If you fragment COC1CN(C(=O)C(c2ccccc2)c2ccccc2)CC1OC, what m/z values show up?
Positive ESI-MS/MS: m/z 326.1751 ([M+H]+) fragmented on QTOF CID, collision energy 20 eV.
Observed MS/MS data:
idx	m/e	Abundance
1	326.176	100
2	132.103	76
3	167.086	60
4	100.076	5
5	220.134	3
